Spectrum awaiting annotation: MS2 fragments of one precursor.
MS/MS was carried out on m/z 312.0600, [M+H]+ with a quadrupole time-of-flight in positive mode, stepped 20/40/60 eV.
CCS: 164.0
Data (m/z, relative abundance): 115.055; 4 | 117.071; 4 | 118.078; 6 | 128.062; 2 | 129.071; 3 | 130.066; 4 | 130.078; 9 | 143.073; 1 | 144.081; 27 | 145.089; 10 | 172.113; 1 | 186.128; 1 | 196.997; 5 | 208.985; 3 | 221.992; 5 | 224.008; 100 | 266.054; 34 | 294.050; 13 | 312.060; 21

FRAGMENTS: 294.050 C14H17BrNO+, 266.054 C13H17BrN+, 224.008 C10H11BrN+, 145.089 C10H11N+, 144.081 C10H10N+
FORMULA: C14H18BrNO2
GROUPS: amide; alcohol; benzene ring; aryl bromide
NAME: 1-(5-bromo-7-methyl-1,2,3,4-tetrahydroisoquinolin-2-yl)-2-hydroxy-2-methylpropan-1-one
SMILES: Cc1cc(Br)c2c(c1)CN(C(=O)C(C)(C)O)CC2
